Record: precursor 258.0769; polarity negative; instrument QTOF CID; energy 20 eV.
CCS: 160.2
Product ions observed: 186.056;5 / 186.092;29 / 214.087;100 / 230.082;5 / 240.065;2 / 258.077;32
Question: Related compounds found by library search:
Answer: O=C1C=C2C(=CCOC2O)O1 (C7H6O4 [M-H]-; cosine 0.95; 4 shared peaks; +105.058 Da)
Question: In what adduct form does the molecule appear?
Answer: [M-H]-
Question: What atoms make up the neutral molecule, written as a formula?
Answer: C14H13NO4
Question: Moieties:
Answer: carboxylic acid; amide; benzene ring; pyrrolidine; furan
Question: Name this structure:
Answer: (2R)-1-(1-benzofuran-3-carbonyl)pyrrolidine-2-carboxylic acid
Question: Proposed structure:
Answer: N1(C(=O)c2coc3ccccc23)CCCC1C(=O)O
